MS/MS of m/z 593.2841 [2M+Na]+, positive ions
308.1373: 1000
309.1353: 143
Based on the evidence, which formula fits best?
C16H19N3O2
Q: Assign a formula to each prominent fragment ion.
308.1373 C16H19N3NaO2+
Total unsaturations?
9
MS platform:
Bruker timsTOF Pro 2
Collision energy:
stepped 20/40/60 eV
Collision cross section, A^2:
236.6
